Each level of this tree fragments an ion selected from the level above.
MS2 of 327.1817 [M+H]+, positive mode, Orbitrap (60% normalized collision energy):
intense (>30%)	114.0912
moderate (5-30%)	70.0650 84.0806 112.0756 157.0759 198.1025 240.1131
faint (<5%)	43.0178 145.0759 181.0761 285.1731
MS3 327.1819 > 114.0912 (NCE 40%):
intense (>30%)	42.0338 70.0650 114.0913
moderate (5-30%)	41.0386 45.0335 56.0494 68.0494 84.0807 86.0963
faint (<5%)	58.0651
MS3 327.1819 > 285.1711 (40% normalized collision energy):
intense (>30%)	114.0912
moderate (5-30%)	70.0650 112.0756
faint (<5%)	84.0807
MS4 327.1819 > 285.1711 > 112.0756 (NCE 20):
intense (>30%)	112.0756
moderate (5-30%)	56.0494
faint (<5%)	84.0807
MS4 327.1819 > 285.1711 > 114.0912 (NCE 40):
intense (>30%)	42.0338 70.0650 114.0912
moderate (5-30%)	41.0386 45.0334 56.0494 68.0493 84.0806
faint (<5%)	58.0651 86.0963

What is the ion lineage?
C18H23N4O2+ -(C12H11N3O)-> C6H12NO+
C18H23N4O2+ -(C2H2O)-> C16H21N4O+ -(C10H11N3)-> C6H10NO+
C18H23N4O2+ -(C2H2O)-> C16H21N4O+ -(C10H9N3)-> C6H12NO+
Deduce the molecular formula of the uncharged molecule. C18H22N4O2
Write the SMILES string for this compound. CC(=O)c1c(C)nn2c3ccccc3n(CCN3CCOCC3)c12
